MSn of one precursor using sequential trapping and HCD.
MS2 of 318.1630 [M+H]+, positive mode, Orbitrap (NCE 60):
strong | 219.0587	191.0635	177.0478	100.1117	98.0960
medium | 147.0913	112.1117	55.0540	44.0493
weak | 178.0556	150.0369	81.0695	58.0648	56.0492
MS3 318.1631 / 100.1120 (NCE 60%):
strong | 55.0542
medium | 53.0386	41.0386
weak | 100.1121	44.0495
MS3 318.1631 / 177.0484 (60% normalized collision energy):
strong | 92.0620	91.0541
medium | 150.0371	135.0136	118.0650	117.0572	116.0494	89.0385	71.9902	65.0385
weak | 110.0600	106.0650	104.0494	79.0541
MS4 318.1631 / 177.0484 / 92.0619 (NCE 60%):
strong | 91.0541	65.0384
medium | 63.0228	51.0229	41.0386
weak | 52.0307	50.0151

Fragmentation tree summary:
C17H24N3OS+, minus C11H10N2OS gives C6H14N+
C17H24N3OS+, minus C8H15NO gives C9H9N2S+
{"formula": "C17H23N3OS", "smiles": "Cc1cc2nc(SCC(=O)N3CCCCCC3)[nH]c2cc1C"}
